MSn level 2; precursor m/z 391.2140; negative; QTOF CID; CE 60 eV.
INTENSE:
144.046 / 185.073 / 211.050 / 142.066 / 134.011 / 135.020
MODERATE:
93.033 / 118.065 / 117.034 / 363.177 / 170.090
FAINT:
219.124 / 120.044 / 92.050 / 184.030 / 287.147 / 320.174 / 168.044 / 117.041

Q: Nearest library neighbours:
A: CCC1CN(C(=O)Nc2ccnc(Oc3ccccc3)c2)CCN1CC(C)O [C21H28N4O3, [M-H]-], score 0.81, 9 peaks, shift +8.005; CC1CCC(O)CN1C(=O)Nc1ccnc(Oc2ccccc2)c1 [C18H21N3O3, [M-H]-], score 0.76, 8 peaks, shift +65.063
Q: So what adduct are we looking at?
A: [M-H]-
Q: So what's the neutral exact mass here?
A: 392.2212
Q: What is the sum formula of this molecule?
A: C23H28N4O2
Q: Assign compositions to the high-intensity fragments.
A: 211.050 C12H7N2O2-; 185.073 C11H9N2O-; 142.066 C10H8N-; 135.020 C6H3N2O2-; 134.011 C6H2N2O2-
Q: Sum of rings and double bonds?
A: 12
Q: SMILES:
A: O=C(Nc1ccnc(Oc2ccccc2)c1)N1CCC2C(CCCN2C2CC2)C1
